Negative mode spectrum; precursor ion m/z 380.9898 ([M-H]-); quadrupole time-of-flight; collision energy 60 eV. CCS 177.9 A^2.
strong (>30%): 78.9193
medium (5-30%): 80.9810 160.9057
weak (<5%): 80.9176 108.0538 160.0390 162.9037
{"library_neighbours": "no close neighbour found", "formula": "C15H15BrN2O3S", "fragments": "160.9057 C4H2BrS-; 80.9810 C4HS-; 78.9193 Br-", "smiles": "COc1cccc(CNC(=O)CNC(=O)c2ccc(Br)s2)c1"}
